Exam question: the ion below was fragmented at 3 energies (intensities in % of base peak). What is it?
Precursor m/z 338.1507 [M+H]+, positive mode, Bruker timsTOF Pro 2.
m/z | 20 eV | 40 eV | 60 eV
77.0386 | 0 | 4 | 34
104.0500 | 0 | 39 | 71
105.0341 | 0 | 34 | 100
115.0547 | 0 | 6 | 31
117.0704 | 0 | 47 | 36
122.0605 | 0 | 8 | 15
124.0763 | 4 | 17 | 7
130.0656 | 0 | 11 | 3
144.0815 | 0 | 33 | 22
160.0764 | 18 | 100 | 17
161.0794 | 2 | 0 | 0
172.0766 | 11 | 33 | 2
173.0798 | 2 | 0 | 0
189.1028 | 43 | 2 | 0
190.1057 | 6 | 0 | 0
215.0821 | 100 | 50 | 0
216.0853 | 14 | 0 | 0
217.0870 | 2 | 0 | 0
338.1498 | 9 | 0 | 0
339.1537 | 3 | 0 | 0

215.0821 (C12H11N2O2+) dominates at low energy and 105.0341 (C7H5O+) at high energy.
- What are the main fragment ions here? 215.0821 C12H11N2O2+, 189.1028 C11H13N2O+, 172.0766 C11H10NO+, 160.0764 C10H10NO+, 144.0815 C10H10N+, 130.0656 C9H8N+, 124.0763 C7H10NO+, 122.0605 C7H8NO+
- Top-ranked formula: C19H19N3O3
- Please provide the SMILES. COc1ccc(NC(=O)NCCc2coc(-c3ccccc3)n2)cc1
